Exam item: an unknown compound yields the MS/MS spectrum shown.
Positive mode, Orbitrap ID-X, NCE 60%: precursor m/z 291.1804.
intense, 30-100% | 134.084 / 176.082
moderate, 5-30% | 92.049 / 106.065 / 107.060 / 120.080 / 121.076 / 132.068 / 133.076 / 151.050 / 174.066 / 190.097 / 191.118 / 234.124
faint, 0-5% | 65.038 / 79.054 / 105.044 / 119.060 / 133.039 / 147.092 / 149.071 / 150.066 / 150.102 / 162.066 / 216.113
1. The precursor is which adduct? [M+H]+
2. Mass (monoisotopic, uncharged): 290.1743
3. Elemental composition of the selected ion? C15H23N4O2+
4. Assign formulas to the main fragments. 176.082 C9H10N3O+; 134.084 C8H10N2+; 133.076 C8H9N2+
5. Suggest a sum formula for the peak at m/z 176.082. C9H10N3O+
6. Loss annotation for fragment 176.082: C6H13NO
7. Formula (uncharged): C15H22N4O2
8. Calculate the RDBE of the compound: 7
9. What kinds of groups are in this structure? aniline nitrogen; urea; pyridine; morpholine
10. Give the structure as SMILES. CC1CN(c2ccc(CNC(=O)NC3CC3)cn2)CCO1
